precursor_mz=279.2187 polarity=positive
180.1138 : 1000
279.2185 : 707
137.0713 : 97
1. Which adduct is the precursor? [M+H]+
2. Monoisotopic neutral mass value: 278.2107
3. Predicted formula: C15H26N4O
4. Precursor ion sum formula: C15H27N4O+
5. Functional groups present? amide; tertiary amine; piperidine; pyrazole
6. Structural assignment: Cc1nn(C)c(C)c1C(=O)NCCN1CCCCC1C
7. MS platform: Bruker timsTOF Pro 2
8. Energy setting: 20 eV
9. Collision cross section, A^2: 168.7
